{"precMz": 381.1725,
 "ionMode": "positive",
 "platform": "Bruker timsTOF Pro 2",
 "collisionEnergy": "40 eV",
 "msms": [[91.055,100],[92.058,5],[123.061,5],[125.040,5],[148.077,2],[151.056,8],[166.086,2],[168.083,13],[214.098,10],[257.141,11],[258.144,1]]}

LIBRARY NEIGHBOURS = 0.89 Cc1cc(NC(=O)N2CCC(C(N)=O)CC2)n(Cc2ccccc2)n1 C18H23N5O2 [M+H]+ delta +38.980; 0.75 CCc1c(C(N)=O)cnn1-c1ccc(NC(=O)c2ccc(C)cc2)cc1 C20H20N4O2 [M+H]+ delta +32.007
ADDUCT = [M+H]+
CANDIDATE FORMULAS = C21H21FN4O2 (+1.0 ppm), C10H24ClF3N8O2 (-2.8 ppm), C22H30Cl2O (-5.6 ppm), C14H26F2N6S2 (+6.3 ppm), C18H22F6N2 (-9.2 ppm); 96 CHNOPSFCl formulas within 10 ppm
FORMULA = C21H21FN4O2
PRECURSOR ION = C21H22FN4O2+
FRAGMENTS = 168.083 C9H11FNO+; 151.056 C9H8FO+; 125.040 C7H6FO+
RDBE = 13
NAME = N-(1-benzyl-5-methyl-1H-pyrazol-3-yl)-7-fluoro-2,3,4,5-tetrahydro-1,4-benzoxazepine-4-carboxamide
SMILES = Cc1cc(NC(=O)N2CCOc3ccc(F)cc3C2)nn1Cc1ccccc1
